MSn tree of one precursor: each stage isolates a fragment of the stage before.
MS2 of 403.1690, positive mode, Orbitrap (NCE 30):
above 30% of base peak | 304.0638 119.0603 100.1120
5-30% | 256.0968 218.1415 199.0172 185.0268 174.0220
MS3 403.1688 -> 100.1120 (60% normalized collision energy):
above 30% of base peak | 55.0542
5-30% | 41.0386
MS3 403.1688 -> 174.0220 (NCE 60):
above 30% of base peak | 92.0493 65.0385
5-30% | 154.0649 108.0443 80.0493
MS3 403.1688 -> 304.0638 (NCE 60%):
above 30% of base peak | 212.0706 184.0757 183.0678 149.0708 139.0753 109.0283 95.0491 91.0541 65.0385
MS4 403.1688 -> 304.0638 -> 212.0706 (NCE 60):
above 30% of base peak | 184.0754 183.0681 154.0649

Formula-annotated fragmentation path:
C21H27N2O4S+ -(C15H13NO4S)-> C6H14N+
C21H27N2O4S+ -(C15H19NO)-> C6H8NO3S+
C21H27N2O4S+ -(C6H13N)-> C15H14NO4S+
1. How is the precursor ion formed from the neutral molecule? [M+H]+
2. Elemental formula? C21H26N2O4S
3. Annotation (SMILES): CCOc1ccc(S(=O)(=O)Nc2ccccc2C(=O)NC2CCCCC2)cc1
